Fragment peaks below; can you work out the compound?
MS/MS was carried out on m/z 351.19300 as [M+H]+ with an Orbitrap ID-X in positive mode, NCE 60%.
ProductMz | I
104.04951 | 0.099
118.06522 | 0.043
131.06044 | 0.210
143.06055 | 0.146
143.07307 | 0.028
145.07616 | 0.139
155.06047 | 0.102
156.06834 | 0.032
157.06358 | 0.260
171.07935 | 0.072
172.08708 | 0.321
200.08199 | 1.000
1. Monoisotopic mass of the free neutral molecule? 350.1855
2. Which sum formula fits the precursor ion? C19H23N6O+
3. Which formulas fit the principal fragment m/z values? 200.08199 C11H10N3O+; 172.08708 C10H10N3+; 157.06358 C9H7N3+
4. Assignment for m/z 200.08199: C11H10N3O+
5. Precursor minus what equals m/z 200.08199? C8H13N3
6. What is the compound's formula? C19H22N6O
7. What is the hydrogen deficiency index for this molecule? 12
8. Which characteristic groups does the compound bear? amide, aniline nitrogen, benzene ring, piperidine, imidazole, pyrazole
9. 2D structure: c1cc(Nc2ccn(C)n2)ccc1C(=O)N1CCC(c2ncc[nH]2)CC1
